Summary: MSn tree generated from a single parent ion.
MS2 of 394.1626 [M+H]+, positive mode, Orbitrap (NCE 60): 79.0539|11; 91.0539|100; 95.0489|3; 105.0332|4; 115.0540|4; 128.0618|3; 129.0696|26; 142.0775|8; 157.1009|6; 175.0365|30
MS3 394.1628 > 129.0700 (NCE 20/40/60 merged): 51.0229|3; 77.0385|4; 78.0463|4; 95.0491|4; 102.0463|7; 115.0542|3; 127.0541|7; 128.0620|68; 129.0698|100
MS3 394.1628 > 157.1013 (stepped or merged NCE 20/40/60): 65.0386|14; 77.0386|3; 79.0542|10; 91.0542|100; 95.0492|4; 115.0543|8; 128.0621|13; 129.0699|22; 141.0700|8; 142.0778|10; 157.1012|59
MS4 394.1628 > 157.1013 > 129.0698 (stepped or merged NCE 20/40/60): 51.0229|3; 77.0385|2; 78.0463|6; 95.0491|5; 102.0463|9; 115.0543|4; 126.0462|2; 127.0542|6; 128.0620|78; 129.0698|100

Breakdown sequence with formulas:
C21H23F3NO3+ -(C11H14F3NO3)-> C10H9+
C21H23F3NO3+ -(C9H10F3NO3)-> C12H13+ -(C2H4)-> C10H9+
1. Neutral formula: C21H22F3NO3
2. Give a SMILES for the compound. O=C(Cc1ccc(OC(F)(F)F)cc1)NC1CCC(O)(c2ccccc2)CC1
